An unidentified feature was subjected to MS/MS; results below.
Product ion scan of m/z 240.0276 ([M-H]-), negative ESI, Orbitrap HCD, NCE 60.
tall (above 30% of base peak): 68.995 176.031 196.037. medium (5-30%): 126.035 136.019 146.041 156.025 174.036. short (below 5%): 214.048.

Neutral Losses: CO2 (carbon dioxide) to 196.037
Formula: C11H6F3NO2
Smiles: O=C(O)c1cnc2ccccc2c1C(F)(F)F
